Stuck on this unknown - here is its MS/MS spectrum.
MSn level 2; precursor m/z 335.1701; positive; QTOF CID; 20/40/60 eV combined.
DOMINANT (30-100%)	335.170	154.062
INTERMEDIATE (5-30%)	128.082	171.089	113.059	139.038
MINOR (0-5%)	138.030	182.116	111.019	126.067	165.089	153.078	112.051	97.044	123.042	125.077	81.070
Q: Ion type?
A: [M+H]+
Q: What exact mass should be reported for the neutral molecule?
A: 334.1617
Q: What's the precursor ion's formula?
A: C14H22F3N4O2+
Q: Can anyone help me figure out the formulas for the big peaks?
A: 182.116 C8H15F3N+, 171.089 C6H11N4O2+, 154.062 C6H8N3O2+, 138.030 C5H4N3O2+, 128.082 C5H10N3O+
Q: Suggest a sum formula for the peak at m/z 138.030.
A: C5H4N3O2+
Q: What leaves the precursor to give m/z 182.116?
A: C6H7N3O2
Q: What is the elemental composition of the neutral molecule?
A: C14H21F3N4O2
Q: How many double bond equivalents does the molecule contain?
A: 5
Q: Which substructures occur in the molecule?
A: methoxy, urea, pyrazole, trifluoromethyl
Q: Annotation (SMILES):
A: COc1cc(NC(=O)NC2CCCCC2CC(F)(F)F)nn1C
